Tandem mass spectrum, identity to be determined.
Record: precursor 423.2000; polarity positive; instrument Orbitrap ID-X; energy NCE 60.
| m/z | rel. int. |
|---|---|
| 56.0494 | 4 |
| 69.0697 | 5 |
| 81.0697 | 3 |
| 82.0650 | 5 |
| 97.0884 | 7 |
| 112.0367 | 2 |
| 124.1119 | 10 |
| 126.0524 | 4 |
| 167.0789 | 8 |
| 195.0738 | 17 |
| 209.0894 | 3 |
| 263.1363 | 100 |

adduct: [M+H]+
fragments: 263.1363 C12H18F3N2O+, 195.0738 C7H10F3N2O+, 124.1119 C8H14N+
formula: C21H25F3N4O2
smiles: C1(=O)C(N2CCC(Cn3c(C)nc4ccccc4c3=O)CC2)CCN1CC(F)(F)F
